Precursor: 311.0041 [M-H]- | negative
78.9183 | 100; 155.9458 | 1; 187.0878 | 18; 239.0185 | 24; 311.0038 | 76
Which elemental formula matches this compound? C12H13BrN2O3
Annotated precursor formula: C12H12BrN2O3-
Assign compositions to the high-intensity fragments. 239.0185 C10H12BrN2-; 187.0878 C11H11N2O-; 78.9183 Br-
Diagnostic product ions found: 78.9183 = bromide
Molecular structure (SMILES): C1CCC(C(=O)O)N(C(=O)c2ccc(Br)cn2)C1
Instrument: Bruker timsTOF Pro 2
Which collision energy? 20/40/60 eV combined
CCS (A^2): 164.4
